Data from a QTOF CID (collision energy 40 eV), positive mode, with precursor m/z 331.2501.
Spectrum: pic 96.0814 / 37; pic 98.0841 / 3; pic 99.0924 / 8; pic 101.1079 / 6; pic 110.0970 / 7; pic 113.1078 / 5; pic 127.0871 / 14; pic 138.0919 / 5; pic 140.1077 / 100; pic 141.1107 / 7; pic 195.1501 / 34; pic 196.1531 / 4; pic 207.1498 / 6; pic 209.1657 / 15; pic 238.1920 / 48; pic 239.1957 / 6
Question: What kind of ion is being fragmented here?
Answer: [M+H]+
Question: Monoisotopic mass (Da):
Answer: 330.2420
Question: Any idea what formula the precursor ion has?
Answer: C19H31N4O+
Question: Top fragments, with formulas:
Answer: 238.1920 C13H24N3O+, 209.1657 C12H21N2O+, 195.1501 C11H19N2O+, 140.1077 C8H14NO+, 127.0871 C6H11N2O+, 110.0970 C7H12N+, 99.0924 C5H11N2+, 96.0814 C6H10N+
Question: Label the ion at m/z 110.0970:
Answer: C7H12N+
Question: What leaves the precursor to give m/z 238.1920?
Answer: C6H7N
Question: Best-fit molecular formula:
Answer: C19H30N4O
Question: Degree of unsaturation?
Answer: 7
Question: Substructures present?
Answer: amide; tertiary amine; pyridine; piperidine; piperazine
Question: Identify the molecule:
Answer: 1-(4-methylpiperazin-1-yl)-2-{1-[2-(pyridin-2-yl)ethyl]piperidin-4-yl}ethan-1-one
Question: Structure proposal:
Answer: CN1CCN(C(=O)CC2CCN(CCc3ccccn3)CC2)CC1
